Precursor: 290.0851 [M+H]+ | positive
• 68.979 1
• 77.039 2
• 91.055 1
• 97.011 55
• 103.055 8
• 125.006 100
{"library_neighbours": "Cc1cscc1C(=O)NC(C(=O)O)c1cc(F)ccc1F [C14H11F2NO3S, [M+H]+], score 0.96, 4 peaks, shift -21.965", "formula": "C15H15NO3S", "smiles": "Cc1cscc1C(=O)NCC(C(=O)O)c1ccccc1", "instrument": "Bruker timsTOF Pro 2", "collision_energy": "60 eV", "ccs": "161.9"}
